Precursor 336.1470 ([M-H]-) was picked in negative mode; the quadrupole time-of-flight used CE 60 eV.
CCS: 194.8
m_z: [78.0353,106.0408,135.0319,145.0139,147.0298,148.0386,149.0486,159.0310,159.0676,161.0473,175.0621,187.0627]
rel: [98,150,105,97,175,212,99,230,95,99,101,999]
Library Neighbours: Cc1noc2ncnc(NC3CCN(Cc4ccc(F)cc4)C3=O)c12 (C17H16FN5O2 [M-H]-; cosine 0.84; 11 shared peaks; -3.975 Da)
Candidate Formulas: C18H19N5O2 (+1.2 ppm), C18H27NOS2 (+2.6 ppm), C14H27NO6S (-4.8 ppm); 38 CHNOPSFCl formulas within 10 ppm
Formula: C18H19N5O2
Smiles: Cc1noc2ncnc(NC3CCN(Cc4ccc(C)cc4)C3=O)c12
